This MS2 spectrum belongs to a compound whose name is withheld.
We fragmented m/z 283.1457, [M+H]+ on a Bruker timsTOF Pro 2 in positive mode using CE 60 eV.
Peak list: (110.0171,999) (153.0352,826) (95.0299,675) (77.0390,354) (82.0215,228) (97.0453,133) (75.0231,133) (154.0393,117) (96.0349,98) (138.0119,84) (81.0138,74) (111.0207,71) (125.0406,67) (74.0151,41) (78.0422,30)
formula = C14H19FN2O3
groups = amide; alcohol; methoxy; tertiary amine; benzene ring; piperazine; aryl fluoride
smiles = COc1ccc(C(=O)N2CCN(CCO)CC2)c(F)c1
name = 2-[4-(2-fluoro-4-methoxybenzoyl)piperazin-1-yl]ethan-1-ol
